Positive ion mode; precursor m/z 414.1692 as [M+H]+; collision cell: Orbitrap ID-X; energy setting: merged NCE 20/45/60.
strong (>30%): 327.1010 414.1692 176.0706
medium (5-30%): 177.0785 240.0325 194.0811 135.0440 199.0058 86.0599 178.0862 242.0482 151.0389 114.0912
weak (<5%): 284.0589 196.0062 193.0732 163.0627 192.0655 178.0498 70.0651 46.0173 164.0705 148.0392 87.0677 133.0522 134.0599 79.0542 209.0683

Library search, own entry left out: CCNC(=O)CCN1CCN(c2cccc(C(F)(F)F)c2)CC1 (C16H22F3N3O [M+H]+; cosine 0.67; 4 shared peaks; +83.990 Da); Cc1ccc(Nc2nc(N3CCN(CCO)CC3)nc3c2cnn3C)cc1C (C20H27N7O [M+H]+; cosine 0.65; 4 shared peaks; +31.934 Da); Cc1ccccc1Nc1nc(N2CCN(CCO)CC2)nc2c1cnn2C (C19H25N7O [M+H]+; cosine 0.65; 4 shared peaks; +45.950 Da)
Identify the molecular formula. C18H27N3O6S
Formula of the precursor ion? C18H28N3O6S+
Which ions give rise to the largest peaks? 327.1010 C14H19N2O5S+, 240.0325 C10H10NO4S+, 177.0785 C10H11NO2+, 176.0706 C10H10NO2+, 135.0440 C8H7O2+
Any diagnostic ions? 135.0440 = methylenedioxybenzyl or methoxybenzoyl
2D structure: COc1ccc(S(=O)(=O)N2CCOCC2)cc1C(=O)NCCN1CCOCC1
